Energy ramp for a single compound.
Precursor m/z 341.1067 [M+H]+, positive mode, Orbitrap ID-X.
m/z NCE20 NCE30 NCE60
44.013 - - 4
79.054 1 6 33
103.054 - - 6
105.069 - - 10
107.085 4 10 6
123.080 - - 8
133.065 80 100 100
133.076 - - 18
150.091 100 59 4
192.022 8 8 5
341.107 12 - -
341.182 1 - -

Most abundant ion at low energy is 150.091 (C9H12NO+); at high energy it is 133.065 (C9H9O+).
Interpreted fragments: 150.091 C9H12NO+; 133.065 C9H9O+; 79.054 C6H7+. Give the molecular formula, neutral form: C17H16N4O2S. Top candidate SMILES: CCc1ccc(C(=O)NC(=S)Nc2ccc3[nH]c(=O)[nH]c3c2)cc1.
